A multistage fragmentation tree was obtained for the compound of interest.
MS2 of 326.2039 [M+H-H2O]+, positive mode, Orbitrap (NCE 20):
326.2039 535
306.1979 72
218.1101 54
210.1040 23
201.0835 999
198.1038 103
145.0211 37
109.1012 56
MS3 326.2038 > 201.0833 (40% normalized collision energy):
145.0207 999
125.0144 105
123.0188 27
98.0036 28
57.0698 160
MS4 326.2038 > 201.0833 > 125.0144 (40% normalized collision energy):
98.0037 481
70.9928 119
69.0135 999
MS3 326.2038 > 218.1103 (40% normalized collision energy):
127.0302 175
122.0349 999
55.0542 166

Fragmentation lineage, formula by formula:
C17H26F2N3O+ -(C8H15N)-> C9H11F2N2O+ -(C4H9F)-> C5H2FN2O+
C17H26F2N3O+ -(C8H12)-> C9H14F2N3O+
Q: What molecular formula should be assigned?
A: C17H27F2N3O2
Q: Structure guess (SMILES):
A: CC(C)Cn1ncc(C(=O)NCC2(O)CCCCCC2)c1C(F)F
